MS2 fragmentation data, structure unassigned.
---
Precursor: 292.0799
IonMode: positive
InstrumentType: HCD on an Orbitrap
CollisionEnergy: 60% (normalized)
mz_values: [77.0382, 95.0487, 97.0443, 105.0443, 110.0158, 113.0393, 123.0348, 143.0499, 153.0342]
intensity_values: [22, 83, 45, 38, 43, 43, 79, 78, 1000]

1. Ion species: [M+H-H2O]+
2. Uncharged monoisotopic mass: 309.0835
3. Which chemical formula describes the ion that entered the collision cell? C15H15FNO2S+
4. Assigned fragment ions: 153.0342 C8H6FO2+, 113.0393 C6H6FO+, 110.0158 C6H3FO+, 97.0443 C6H6F+
5. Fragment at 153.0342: C8H6FO2+
6. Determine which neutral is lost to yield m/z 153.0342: C7H9NS
7. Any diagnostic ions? 77.0382 = phenyl
8. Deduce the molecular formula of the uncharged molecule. C15H16FNO3S
9. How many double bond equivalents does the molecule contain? 8
10. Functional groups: amide, alcohol, methoxy, benzene ring, thiophene, aryl fluoride
11. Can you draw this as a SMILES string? COc1ccc(C(=O)NCC(C)(O)c2cccs2)cc1F
